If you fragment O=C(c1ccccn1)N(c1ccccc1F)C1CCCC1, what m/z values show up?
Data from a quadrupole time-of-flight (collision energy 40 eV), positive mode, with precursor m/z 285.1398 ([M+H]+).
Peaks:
#m/z Height assignment
78.035 100
199.067 32 C12H8FN2+
106.029 14 C6H4NO+
Ion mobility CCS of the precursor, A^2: 163.2
